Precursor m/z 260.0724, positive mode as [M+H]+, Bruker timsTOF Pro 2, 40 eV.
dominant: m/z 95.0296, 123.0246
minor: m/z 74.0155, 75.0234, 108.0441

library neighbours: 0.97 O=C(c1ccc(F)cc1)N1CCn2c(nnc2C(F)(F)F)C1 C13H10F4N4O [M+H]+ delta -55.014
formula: C14H10FNO3
fragments: 123.0246 C7H4FO+, 95.0296 C6H4F+, 75.0234 C6H3+
rdbe: 10
smiles: O=C(O)c1ccc(NC(=O)c2ccc(F)cc2)cc1
name: 4-(4-fluorobenzamido)benzoic acid
